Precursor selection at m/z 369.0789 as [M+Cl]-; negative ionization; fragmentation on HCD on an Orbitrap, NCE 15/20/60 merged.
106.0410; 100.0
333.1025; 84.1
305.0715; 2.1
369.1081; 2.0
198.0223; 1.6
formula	C15H18N4O3S
groups	sulfonamide; benzene ring; imidazole; pyrazole
smiles	CCOc1ccccc1S(=O)(=O)NCCn1ccn2nccc12
